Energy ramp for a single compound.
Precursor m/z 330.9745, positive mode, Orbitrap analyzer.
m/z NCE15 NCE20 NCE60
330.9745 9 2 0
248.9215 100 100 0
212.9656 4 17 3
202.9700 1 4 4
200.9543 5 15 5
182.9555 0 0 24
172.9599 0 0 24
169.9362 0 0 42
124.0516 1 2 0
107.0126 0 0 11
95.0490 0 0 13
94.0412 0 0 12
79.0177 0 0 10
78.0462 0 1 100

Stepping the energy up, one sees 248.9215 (C7H6BrO3S+) lose its lead to 78.0462 (C6H6+).
Adduct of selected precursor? [M+H]+. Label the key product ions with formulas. 248.9215 C7H6BrO3S+, 172.9599 C6H6BrO+, 169.9362 C6H3BrO+, 78.0462 C6H6+. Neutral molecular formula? C11H11BrN2O3S. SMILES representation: COc1cc(S(=O)(=O)n2ccc(C)n2)ccc1Br.
